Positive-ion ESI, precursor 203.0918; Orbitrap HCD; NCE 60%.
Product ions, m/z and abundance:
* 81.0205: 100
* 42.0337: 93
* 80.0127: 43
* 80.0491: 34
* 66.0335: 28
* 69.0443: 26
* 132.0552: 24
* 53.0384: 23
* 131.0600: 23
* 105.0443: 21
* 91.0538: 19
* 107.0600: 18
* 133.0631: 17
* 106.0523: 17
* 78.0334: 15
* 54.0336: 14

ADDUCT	[M+H-H2O]+
NEUTRAL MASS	220.0960
PRECURSOR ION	C10H11N4O+
FRAGMENTS	107.0600 C6H7N2+, 105.0443 C6H5N2+, 80.0491 C5H6N+, 69.0443 C3H5N2+, 66.0335 C4H4N+
FORMULA	C10H12N4O2
GROUPS	carboxylic acid, pyrazole
SMILES	Cc1cnn(-c2c(C(=O)O)c(C)nn2C)c1
